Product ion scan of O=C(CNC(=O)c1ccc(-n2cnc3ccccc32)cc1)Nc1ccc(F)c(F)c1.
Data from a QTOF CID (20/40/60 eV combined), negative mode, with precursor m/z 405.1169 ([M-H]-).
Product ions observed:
strong (>30%): 405.1180 [C22H15F2N4O2-] 276.0791 [C16H10N3O2-] 128.0321 [C6H4F2N-]
medium (5-30%): 232.0884 [C15H10N3-] 117.0463 [C7H5N2-] 193.0775 [C13H9N2-] 231.0825
weak (<5%): 248.0836
